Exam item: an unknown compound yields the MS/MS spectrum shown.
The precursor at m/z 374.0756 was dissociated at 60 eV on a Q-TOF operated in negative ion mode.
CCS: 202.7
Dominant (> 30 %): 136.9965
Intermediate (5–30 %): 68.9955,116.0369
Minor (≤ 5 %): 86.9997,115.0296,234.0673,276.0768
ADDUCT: [M-H]-
NEUTRAL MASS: 375.0831
FRAGMENTS: 276.0768 C16H10N3O2-, 136.9965 C3F3N2O-, 68.9955 CF3-
FORMULA: C18H12F3N3O3
RDBE: 13
NAME: N-(2,3-dihydro-1-benzofuran-5-yl)-4-[5-(trifluoromethyl)-1,2,4-oxadiazol-3-yl]benzamide
SMILES: O=C(Nc1ccc2c(c1)CCO2)c1ccc(-c2noc(C(F)(F)F)n2)cc1
